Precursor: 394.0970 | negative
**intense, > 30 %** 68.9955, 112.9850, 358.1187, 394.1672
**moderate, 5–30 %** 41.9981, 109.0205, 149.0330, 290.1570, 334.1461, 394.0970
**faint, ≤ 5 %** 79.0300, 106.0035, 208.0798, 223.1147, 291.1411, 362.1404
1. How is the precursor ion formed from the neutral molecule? [M+Cl]-
2. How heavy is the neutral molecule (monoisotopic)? 359.1279
3. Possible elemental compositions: C16H20F3N3OS (-0.9 ppm), C13H27ClFN3OS2 (+2.2 ppm), C11H15F2N9O3 (+2.8 ppm); 42 CHNOPSFCl formulas within 5 ppm
4. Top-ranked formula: C16H20F3N3OS
5. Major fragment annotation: 208.0798 C11H14NOS-, 149.0330 C5H4F3N2-, 109.0205 C5H2FN2-, 68.9955 CF3-, 41.9981 CNO-
6. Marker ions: 41.9981 = cyanate
7. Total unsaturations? 7
8. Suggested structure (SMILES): CC(C)CC(C)c1sccc1NC(=O)c1cn(C)nc1C(F)(F)F
9. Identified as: Penthiopyrad
10. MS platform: Orbitrap ID-X, MSn scans merged into one pseudo-MS2
11. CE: stepped or merged NCE 15/20/40/60
